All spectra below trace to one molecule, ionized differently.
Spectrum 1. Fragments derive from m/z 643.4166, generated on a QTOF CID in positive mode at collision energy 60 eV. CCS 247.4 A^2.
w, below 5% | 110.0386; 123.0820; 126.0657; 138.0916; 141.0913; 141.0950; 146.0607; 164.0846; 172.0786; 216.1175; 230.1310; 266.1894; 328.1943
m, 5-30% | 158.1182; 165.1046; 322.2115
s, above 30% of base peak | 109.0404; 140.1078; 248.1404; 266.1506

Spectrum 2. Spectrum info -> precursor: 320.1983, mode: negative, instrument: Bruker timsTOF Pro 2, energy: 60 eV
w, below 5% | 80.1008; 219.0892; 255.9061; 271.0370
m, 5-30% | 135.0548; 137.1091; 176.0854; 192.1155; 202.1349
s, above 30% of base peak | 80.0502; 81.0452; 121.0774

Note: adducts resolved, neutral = 321.2047 from 643.4166 as [2M+H]+, 321.2056 from 320.1983 as [M-H]-.
Question: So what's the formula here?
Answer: C17H27N3O3
Question: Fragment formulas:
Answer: from the [M-H]- precursor, 202.1349 C12H16N3-, 137.1091 C8H13N2-, 121.0774 C7H9N2-, 81.0452 C4H5N2-, 80.0502 C5H6N-
Question: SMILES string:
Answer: C(C)(C)(C)n1nc(C(=O)N2CCCCC2CCC(=O)O)cc1C
